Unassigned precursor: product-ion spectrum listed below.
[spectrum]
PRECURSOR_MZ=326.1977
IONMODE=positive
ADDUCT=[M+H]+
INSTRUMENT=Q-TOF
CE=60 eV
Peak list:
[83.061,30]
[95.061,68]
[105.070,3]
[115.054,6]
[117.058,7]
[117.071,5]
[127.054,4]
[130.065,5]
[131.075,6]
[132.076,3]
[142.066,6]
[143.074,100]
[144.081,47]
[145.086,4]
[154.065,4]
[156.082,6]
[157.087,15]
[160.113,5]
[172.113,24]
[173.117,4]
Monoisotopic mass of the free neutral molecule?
325.1903
Formula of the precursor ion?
C18H24N5O+
Fragment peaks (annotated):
172.113 C12H14N+, 143.074 C10H9N+, 117.058 C8H7N+, 95.061 C5H7N2+, 83.061 C4H7N2+
Which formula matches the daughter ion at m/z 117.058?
C8H7N+
Loss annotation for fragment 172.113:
C6H10N4O
Are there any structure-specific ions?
130.065 = indolylmethyl (quinolinium)
Top-ranked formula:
C18H23N5O
Anyone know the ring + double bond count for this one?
10
Present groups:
urea; benzene ring; indole; pyrazole
Predicted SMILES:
CCc1cccc2c(CCNC(=O)NCc3cnn(C)c3)c[nH]c12
